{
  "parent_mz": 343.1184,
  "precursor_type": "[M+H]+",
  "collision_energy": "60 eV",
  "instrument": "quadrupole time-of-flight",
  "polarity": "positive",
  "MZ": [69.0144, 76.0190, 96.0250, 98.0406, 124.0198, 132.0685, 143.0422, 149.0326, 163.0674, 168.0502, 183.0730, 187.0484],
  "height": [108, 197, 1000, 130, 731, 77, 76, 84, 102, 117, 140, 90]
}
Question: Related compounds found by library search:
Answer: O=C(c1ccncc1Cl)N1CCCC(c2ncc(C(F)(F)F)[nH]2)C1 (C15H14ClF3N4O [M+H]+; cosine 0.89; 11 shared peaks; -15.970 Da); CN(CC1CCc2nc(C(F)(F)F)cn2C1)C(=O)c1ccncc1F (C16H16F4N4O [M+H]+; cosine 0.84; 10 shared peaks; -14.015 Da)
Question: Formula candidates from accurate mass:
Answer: C15H14F4N4O (+2.2 ppm), C12H23FN2O4S2 (+8.2 ppm), C14H16F2N4O4 (-8.3 ppm); 81 CHNOPSFCl formulas within 10 ppm
Question: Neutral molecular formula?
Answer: C15H14F4N4O
Question: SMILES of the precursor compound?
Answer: O=C(c1ccncc1F)N1CCCC(c2ncc(C(F)(F)F)[nH]2)C1
